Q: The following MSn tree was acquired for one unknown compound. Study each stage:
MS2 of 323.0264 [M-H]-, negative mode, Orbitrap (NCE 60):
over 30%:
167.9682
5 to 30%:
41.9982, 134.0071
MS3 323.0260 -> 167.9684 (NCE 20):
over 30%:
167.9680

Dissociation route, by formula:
C14H12ClN2O3S- -(C7H9NO3)-> C7H3ClNS-
formula: C14H13ClN2O3S
smiles: O=C(O)C1CCCCN1C(=O)c1sc2ncccc2c1Cl
